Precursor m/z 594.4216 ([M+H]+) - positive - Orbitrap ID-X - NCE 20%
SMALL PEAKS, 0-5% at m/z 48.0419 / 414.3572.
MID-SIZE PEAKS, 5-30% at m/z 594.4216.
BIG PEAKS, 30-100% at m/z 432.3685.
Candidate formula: C30H59NO10
Which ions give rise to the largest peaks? 432.3685 C24H50NO5+; 414.3572 C24H48NO4+
Which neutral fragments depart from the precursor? C6H10O5 (an anhydrohexose) to 432.3685; C6H12O6 (a hexose) to 414.3572
Annotated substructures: carboxylic acid; alcohol; secondary amine; glycoside; long alkyl chain
Assigned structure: OC1C(OC(CCCCCCCCCCCCCCCCC(O)C(C)NCC(=O)O)C(C)O)OC(CO)C(O)C1O
Can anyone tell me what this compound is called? 2-[[3,21-dihydroxy-20-[3,4,5-trihydroxy-6-(hydroxymethyl)oxan-2-yl]oxydocosan-2-yl]amino]acetic acid
